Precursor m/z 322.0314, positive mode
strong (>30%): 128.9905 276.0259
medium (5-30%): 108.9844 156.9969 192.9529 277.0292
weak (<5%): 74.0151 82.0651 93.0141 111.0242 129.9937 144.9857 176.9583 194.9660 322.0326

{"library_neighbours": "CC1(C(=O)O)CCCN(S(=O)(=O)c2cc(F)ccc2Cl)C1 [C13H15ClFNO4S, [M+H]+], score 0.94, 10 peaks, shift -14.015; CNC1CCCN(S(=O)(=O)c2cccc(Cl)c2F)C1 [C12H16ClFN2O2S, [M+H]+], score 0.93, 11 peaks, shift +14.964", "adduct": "[M+H]+", "neutral_mass": "321.0238", "formula": "C12H13ClFNO4S", "fragments": "276.0259 C11H12ClFNO2S+, 192.9529 C6H3ClFO2S+, 128.9905 C6H3ClF+, 108.9844 C6H2Cl+, 82.0651 C5H8N+", "smiles": "CC1(C(=O)O)CCN(S(=O)(=O)c2cc(F)ccc2Cl)C1", "name": "1-(2-chloro-5-fluorobenzenesulfonyl)-3-methylpyrrolidine-3-carboxylic acid", "instrument": "Bruker timsTOF Pro 2", "collision_energy": "stepped 20/40/60 eV", "ccs": "159.8"}
